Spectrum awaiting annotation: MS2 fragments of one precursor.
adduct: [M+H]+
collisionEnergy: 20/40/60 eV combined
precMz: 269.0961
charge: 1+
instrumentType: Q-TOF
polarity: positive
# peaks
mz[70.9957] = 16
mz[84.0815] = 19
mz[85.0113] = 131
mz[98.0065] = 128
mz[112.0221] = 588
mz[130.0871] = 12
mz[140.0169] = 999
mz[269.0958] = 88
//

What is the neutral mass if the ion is [M+H]+? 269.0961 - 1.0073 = 268.0888 Da.
Taking C12H16N2O3S from the 28 candidates at 10 ppm (+2.5 ppm error, RDBE 6).
Observed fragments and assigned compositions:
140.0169 C6H6NOS+, loss of C6H11NO2
112.0221 C5H6NS+, loss of C7H11NO3
98.0065 C4H4NS+, loss of C8H13NO3
Record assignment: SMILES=C1(C(=O)O)CCCN(C(=O)CCc2cscn2)C1; formula=C12H16N2O3S
